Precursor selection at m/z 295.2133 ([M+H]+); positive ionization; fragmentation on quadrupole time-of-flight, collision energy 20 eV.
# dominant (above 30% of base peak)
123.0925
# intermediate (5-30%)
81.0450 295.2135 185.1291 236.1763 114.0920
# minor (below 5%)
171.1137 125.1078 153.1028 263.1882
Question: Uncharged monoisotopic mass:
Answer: 294.2056
Question: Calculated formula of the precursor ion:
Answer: C15H27N4O2+
Question: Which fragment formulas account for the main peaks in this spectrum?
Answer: 236.1763 C13H22N3O+; 185.1291 C9H17N2O2+; 123.0925 C7H11N2+; 114.0920 C6H12NO+; 81.0450 C4H5N2+
Question: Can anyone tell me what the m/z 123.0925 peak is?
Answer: C7H11N2+
Question: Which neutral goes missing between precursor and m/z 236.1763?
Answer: C2H5NO
Question: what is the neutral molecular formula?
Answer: C15H26N4O2
Question: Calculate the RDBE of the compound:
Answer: 5
Question: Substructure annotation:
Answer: amide; methoxy; tertiary amine; pyrrolidine; pyrazole
Question: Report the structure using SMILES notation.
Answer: CNC(=O)C1(COC)CCCN1Cc1ccnn1C(C)C
